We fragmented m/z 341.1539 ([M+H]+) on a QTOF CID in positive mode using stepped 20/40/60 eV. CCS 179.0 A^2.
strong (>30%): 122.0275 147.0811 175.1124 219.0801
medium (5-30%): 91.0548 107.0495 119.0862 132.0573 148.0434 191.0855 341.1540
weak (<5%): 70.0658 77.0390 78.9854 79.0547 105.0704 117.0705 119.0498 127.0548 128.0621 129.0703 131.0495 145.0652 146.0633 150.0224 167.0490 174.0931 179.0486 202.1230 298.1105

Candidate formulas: C15H22FN4O2P (+0.5 ppm), C16H24N2O4S (+2.8 ppm), C14H26FO6P (+4.5 ppm), C19H20F4O (+4.7 ppm), C16H27ClF2OS (+7.9 ppm); 61 CHNOPSFCl formulas within 10 ppm
Formula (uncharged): C16H24N2O4S
Any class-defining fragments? 91.0548 = benzyl/tropylium; 70.0658 = pyrrolinium (proline/pyrrolidine immonium)
Sum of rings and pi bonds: 6
Top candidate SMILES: CCOc1ccc(C2CCCN2C(=O)CN(C)S(C)(=O)=O)cc1
Q: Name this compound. N-{2-[2-(4-ethoxyphenyl)pyrrolidin-1-yl]-2-oxoethyl}-N-methylmethanesulfonamide
